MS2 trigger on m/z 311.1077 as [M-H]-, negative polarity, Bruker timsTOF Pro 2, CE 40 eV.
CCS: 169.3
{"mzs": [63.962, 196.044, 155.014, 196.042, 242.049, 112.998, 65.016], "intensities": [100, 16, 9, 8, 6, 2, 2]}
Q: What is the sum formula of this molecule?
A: C14H20N2O4S
Q: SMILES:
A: C1COCCN1C(=O)C(C)NS(=O)(=O)Cc1ccccc1
Q: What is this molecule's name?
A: N-[1-(morpholin-4-yl)-1-oxopropan-2-yl]-1-phenylmethanesulfonamide
